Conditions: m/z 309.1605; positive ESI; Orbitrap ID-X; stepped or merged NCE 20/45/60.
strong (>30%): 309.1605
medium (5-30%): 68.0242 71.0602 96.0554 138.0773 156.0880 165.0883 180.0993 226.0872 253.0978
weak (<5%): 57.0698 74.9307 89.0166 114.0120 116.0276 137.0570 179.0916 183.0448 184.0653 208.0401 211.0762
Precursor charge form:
[M+H]+
Fragmentation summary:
253.0978 C8H13N8S+, 208.0401 C6H6N7S+, 138.0773 C5H8N5+, 68.0242 C2H2N3+
Q: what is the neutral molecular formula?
C12H20N8S
From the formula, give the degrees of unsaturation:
7
Which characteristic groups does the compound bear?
aniline nitrogen; thioether
2D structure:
CCC(C)Nc1nc(N(C)C)nc(-n2cnc(SC)n2)n1
What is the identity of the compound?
N4-(BUTAN-2-YL)-N2,N2-DIMETHYL-6-[3-(METHYLSULFANYL)-1H-1,2,4-TRIAZOL-1-YL]-1,3,5-TRIAZINE-2,4-DIAMINE
